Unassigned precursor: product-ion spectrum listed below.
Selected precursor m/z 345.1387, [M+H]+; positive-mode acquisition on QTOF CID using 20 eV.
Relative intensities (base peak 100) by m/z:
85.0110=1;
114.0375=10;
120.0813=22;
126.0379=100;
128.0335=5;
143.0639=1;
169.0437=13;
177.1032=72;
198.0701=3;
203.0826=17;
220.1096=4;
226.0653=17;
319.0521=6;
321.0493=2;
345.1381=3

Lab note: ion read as [M+H]+, so M = 345.1387 - 1.0073 = 344.1314 Da.
Of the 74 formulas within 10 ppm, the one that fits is C17H20N4O2S (+2.1 ppm, RDBE 10).
Proposed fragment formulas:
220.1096 C11H14N3O2+, loss of C6H7NS
203.0826 C11H11N2O2+, loss of C6H10N2S
177.1032 C10H13N2O+, loss of C7H8N2OS
169.0437 C7H9N2OS+, loss of C10H12N2O
126.0379 C6H8NS+, loss of C11H13N3O2
120.0813 C8H10N+, loss of C9H11N3O2S
114.0375 C5H8NS+, loss of C12H13N3O2
Matched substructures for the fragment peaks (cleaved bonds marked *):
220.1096 *NC(=O)NCC(=O)N1CCc2ccccc21
203.0826 *C(=O)NCC(=O)N1CCc2ccccc21
177.1032 *NCC(=O)N1CCc2ccccc21
169.0437 *C(=O)NCc1sc(C)nc1C
The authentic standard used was 1-[2-(2,3-dihydro-1H-indol-1-yl)-2-oxoethyl]-3-[(2,4-dimethyl-1,3-thiazol-5-yl)methyl]urea, C17H20N4O2S, SMILES Cc1nc(C)c(CNC(=O)NCC(=O)N2CCc3ccccc32)s1.
